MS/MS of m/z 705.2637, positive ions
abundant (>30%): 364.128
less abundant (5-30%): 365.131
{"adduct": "[2M+Na]+", "formula": "C18H19N3O4", "instrument": "Bruker timsTOF Pro 2", "collision_energy": "60 eV", "ccs": "257.6"}
